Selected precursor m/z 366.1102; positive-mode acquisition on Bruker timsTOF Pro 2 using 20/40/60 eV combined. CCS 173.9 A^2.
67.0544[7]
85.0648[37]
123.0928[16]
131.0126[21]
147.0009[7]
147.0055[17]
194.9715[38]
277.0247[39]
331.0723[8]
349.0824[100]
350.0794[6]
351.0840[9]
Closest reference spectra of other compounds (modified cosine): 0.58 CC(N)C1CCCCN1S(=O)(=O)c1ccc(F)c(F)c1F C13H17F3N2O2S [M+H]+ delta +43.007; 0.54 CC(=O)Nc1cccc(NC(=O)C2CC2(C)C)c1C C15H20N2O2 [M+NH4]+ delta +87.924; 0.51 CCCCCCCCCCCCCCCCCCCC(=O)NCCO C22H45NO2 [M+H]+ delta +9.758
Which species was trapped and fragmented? [M+NH4]+
Formula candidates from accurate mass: C14H15F3N2O3S (+2.4 ppm), C16H16ClF3O3 (+6.8 ppm), C14H12F4N2O4 (+8.8 ppm); 118 CHNOPSFCl formulas within 10 ppm
State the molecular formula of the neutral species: C14H15F3N2O3S
Identify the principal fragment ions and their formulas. 349.0824 C14H16F3N2O3S+; 331.0723 C14H14F3N2O2S+; 85.0648 C5H9O+; 67.0544 C5H7+
Structural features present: nitrile, sulfonamide, benzene ring, aryl fluoride
Any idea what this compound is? N-(2-cyanoethyl)-2,4,5-trifluoro-N-[(oxolan-3-yl)methyl]benzene-1-sulfonamide
Putative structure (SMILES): N#CCCN(CC1CCOC1)S(=O)(=O)c1cc(F)c(F)cc1F
